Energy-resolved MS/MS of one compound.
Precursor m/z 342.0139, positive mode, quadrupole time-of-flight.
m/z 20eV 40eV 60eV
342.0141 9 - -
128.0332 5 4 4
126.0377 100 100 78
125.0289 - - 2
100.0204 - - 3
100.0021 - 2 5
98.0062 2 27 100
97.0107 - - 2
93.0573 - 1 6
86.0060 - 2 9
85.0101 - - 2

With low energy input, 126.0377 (C6H8NS+) is the prominent product ion; with high energy input, 98.0062 (C4H4NS+) is.
{"adduct": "[M+H]+", "fragments": "126.0377 C6H8NS+, 98.0062 C4H4NS+", "formula": "C13H12ClN3O2S2", "smiles": "c1c(Cl)ccc(C#N)c1S(=O)(=O)NC(CC)c1nccs1"}
